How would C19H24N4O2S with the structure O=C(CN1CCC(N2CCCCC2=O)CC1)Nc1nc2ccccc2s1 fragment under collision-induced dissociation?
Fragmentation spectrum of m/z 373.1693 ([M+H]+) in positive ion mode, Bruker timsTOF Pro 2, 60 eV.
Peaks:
[82.0654,108] "C5H8N+";
[96.0812,206] "C6H10N+";
[98.0969,34] "C6H12N+";
[100.0760,29] "C5H10NO+";
[110.0966,31] "C7H12N+";
[124.1130,91] "C8H14N+";
[138.0920,141] "C8H12NO+";
[151.0334,24] "C7H7N2S+";
[152.1076,1000] "C9H14NO+";
[163.0332,32] "C8H7N2S+";
[166.1235,104] "C10H16NO+";
[195.1496,28] "C11H19N2O+"
